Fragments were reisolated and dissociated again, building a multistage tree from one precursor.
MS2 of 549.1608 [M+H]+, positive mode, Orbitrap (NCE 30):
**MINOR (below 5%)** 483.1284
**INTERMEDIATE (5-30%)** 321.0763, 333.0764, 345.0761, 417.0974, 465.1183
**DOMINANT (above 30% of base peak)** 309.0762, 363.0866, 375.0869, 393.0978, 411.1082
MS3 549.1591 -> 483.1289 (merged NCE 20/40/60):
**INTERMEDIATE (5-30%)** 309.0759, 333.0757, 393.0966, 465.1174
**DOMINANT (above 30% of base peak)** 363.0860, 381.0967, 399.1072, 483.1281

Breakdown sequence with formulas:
C26H29O13+ -(CH6O3)-> C25H23O10+
Formula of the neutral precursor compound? C26H28O13. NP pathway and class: Shikimates and Phenylpropanoids > Flavonoids. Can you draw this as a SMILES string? O=c1cc(-c2ccccc2)oc2c(C3OCC(O)C(O)C3O)c(O)c(C3OC(CO)C(O)C(O)C3O)c(O)c12. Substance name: Chrysin 6-C-glucoside 8-C-arabinoside. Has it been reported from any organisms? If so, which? Scutellaria baicalensis.
